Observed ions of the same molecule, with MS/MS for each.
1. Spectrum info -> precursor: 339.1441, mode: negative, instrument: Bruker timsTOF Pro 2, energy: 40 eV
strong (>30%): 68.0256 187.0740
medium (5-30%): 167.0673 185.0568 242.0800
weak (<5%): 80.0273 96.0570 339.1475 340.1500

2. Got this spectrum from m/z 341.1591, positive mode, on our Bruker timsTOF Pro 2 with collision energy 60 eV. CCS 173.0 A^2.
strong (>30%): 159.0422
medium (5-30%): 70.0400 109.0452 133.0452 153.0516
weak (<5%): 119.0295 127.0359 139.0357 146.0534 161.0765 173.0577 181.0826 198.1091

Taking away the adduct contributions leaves 340.1514 from 339.1441 as [M-H]-, 340.1518 from 341.1591 as [M+H]+.
formula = C16H19F3N4O
fragments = from the [M+H]+ precursor, 173.0577 C9H8F3+, 109.0452 C7H6F+, 70.0400 C2H4N3+
smiles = C(C)(C)(CNC(=O)C(C)n1cncn1)c1cccc(C(F)(F)F)c1
